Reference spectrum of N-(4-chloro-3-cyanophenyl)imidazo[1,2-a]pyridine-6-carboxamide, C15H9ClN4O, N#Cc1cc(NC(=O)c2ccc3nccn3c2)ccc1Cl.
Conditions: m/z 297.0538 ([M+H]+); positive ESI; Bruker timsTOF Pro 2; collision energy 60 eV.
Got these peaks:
mz = np.array([118.0529,117.0451,78.0343,92.0371,91.0299,91.0424,90.0343,107.0604])
I = np.array([100,92,18,13,6,5,4,3])
ion = ["C7H6N2+","C7H5N2+","","","","C6H5N+","C6H4N+",""]
